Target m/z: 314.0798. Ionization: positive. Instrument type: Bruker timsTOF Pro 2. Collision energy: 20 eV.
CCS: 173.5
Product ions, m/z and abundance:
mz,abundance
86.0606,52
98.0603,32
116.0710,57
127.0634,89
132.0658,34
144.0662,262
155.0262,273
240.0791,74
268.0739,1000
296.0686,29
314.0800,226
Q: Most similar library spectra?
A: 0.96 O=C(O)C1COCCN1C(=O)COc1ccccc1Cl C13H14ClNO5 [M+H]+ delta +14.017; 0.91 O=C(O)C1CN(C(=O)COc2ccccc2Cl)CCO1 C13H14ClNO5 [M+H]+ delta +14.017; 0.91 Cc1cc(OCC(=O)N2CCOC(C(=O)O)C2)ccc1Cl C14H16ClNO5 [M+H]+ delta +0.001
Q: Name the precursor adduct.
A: [M+H]+
Q: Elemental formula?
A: C14H16ClNO5
Q: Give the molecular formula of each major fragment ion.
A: 268.0739 C13H15ClNO3+, 240.0791 C12H15ClNO2+, 155.0262 C8H8ClO+, 144.0662 C6H10NO3+, 132.0658 C5H10NO3+, 127.0634 C6H9NO2+, 116.0710 C5H10NO2+, 86.0606 C4H8NO+
Q: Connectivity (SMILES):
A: Cc1cc(OCC(=O)N2CCOCC2C(=O)O)ccc1Cl
Q: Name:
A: 4-[2-(4-chloro-3-methylphenoxy)acetyl]morpholine-3-carboxylic acid
